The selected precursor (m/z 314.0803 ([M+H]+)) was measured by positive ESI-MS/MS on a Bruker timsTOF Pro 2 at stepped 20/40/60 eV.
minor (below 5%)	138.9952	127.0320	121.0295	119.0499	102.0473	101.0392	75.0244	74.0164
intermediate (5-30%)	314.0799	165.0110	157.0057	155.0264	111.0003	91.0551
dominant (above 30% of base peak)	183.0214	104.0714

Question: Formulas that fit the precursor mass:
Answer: C10H17F2N3O2S2 (0.0 ppm), C14H16ClNO5 (+4.2 ppm), C13H17ClN3O2P (-5.3 ppm), C14H17Cl2N3O (-5.9 ppm); 59 CHNOPSFCl formulas within 10 ppm
Question: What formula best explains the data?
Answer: C14H16ClNO5
Question: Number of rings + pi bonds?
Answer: 7
Question: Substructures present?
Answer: carboxylic acid; amide; benzene ring; aryl chloride
Question: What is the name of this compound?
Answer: 2-[2-(8-chloro-2,3-dihydro-1,4-benzodioxin-6-yl)-N-ethylacetamido]acetic acid
Question: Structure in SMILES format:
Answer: CCN(CC(=O)O)C(=O)Cc1cc(Cl)c2c(c1)OCCO2
